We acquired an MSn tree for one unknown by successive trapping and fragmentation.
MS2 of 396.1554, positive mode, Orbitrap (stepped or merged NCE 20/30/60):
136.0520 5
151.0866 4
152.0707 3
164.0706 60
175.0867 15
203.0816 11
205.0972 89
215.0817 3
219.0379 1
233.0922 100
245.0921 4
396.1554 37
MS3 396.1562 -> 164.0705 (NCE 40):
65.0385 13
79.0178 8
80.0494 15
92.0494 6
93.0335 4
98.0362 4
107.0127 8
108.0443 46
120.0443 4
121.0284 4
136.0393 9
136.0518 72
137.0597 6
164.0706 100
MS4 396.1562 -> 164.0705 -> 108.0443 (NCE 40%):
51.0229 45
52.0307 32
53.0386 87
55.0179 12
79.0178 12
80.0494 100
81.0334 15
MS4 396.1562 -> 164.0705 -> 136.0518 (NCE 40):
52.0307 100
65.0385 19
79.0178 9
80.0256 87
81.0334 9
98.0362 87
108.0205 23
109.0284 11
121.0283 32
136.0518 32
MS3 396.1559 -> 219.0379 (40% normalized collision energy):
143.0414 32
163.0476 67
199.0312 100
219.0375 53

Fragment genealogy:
C21H22N3O5+ -(C12H12N2O3)-> C9H10NO2+ -(C3H4O)-> C6H6NO+
C21H22N3O5+ -(C12H12N2O3)-> C9H10NO2+ -(CH2N)-> C8H8O2+
adduct	[M+H]+
formula	C21H21N3O5
smiles	C1COCc2cc(NC(=O)C3CC(=O)N(c4ccc5c(c4)OCCO5)C3)cnc21
